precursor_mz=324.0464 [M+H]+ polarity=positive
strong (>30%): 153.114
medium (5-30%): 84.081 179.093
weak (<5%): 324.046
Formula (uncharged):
C12H14BrN5O
Peak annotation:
179.093 C8H11N4O+, 153.114 C7H13N4+, 84.081 C5H10N+
Translate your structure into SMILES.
O=C(c1cc(Br)c[nH]1)N1CCCCC1c1nc[nH]n1
MS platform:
Bruker timsTOF Pro 2
Which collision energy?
20 eV
CCS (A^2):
165.4
